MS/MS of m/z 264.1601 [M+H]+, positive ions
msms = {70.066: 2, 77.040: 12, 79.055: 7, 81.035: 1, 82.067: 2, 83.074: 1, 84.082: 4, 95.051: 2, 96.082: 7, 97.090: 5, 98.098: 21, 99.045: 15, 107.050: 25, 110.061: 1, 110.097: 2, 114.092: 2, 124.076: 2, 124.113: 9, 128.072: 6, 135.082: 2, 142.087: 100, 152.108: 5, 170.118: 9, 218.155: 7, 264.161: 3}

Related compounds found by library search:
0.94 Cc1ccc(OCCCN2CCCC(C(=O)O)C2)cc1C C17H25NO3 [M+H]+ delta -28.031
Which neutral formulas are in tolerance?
C8H21N7OS (0.0 ppm), C12H22FNO4 (-1.8 ppm), C15H21NO3 (+2.6 ppm), C10H22ClN5O (+5.8 ppm); 8 CHNOPSFCl formulas within 10 ppm
Provide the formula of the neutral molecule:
C15H21NO3
Fragment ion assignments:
170.118 C9H16NO2+, 142.087 C7H12NO2+, 124.113 C8H14N+, 107.050 C7H7O+, 99.045 C5H7O2+, 98.098 C6H12N+, 96.082 C6H10N+, 77.040 C6H5+
Neutral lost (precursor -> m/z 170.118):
C6H6O
Name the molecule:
1-(3-phenoxypropyl)piperidine-3-carboxylic acid
Putative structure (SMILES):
O=C(O)C1CCCN(CCCOc2ccccc2)C1
Instrument:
Bruker timsTOF Pro 2
Collision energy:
40 eV
Collision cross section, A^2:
160.8
